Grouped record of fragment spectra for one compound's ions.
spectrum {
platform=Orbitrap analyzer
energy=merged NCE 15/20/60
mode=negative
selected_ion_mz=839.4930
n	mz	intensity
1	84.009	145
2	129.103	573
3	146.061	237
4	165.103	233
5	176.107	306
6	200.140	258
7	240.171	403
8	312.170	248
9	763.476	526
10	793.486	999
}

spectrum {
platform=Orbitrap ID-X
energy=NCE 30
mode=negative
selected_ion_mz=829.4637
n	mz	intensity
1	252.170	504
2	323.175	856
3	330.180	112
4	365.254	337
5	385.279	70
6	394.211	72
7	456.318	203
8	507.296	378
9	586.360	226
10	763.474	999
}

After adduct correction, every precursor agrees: 794.4948 from 839.4930 as [M+HCOO]-, 794.4943 from 829.4637 as [M+Cl]-.
Q: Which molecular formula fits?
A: C43H66N6O8
Q: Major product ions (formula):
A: from the [M+HCOO]- precursor, 793.486 C43H65N6O8-, 763.476 C42H63N6O7-, 240.171 C12H22N3O2-, 176.107 C11H14NO-, 129.103 C6H13N2O-
Q: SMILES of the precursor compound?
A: CCN(CC)CCCCC(NC(=O)C(CC(C)C)NC(=O)C(C)NC(=O)C(Cc1ccccc1)NC(=O)c1ccc(C(C)(C)C)cc1)C(=O)NC(CO)C(=O)OC
